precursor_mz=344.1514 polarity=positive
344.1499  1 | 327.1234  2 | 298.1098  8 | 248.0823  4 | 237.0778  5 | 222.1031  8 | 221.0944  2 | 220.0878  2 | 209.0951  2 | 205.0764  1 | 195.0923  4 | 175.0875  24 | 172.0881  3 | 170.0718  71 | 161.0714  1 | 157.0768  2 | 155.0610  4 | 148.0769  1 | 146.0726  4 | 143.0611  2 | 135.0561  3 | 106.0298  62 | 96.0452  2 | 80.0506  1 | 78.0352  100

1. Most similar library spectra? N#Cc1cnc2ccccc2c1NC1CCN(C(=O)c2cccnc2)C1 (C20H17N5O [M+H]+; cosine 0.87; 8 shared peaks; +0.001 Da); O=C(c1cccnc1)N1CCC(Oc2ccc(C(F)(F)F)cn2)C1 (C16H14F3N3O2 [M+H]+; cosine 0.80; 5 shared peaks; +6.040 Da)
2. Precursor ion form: [M+H]+
3. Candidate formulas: C9H19F6N5O2 (-0.5 ppm), C20H17N5O (+2.4 ppm), C20H25NS2 (+3.7 ppm); 47 CHNOPSFCl formulas within 10 ppm
4. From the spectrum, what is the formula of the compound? C20H17N5O
5. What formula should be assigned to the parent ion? C20H18N5O+
6. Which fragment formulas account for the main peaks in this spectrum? 298.1098 C18H12N5+; 175.0875 C10H11N2O+; 170.0718 C10H8N3+; 106.0298 C6H4NO+; 78.0352 C5H4N+
7. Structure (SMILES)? N#Cc1cnc2ccccc2c1NC1CCN(C(=O)c2ccccn2)C1
8. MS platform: Bruker timsTOF Pro 2
9. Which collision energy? 40 eV
10. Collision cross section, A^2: 181.4
